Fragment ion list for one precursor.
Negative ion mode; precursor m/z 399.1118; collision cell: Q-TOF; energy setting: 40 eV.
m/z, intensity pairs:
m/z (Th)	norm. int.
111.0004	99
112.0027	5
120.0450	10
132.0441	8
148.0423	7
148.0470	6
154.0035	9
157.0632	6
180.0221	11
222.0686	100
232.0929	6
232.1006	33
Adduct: [M-H]-
Formula: C21H21ClN2O4
Groups: amide, benzene ring, piperidine, aryl chloride
Smiles: O=C(NCc1ccc2c(c1)OCO2)C1CCCN(C(=O)c2ccc(Cl)cc2)C1
